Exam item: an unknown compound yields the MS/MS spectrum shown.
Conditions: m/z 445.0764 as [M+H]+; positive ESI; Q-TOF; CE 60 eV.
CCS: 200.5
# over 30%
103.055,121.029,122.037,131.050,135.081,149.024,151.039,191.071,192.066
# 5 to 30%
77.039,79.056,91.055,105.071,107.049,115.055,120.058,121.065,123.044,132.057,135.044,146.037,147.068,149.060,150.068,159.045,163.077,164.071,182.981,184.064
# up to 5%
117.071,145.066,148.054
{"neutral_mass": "444.0685", "precursor_ion": "C21H22BrN2O4+", "fragments": "192.066 C10H10NO3+, 151.039 C8H7O3+, 135.081 C9H11O+, 122.037 C7H6O2+, 103.055 C8H7+", "diagnostic_ions": "91.055 = benzyl/tropylium", "formula": "C21H21BrN2O4", "rdbe": "12", "groups": "amide; lactam; methoxy; benzene ring; piperazine; aryl bromide", "smiles": "O=C(c1ccc(OCC=C)c(OC)c1)N1CCNC(=O)C1c1ccc(Br)cc1"}
